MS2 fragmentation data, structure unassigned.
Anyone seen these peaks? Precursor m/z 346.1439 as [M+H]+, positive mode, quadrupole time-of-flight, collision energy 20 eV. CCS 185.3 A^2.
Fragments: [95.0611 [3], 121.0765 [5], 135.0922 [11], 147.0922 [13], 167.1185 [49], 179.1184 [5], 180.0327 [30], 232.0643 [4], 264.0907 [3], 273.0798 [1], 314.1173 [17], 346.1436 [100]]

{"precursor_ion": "C17H21ClN5O+", "formula": "C17H20ClN5O", "rdbe": "10", "smiles": "COCC1CN(c2ncc(Cl)c(C)c2C#N)CC1c1cnn(C)c1"}
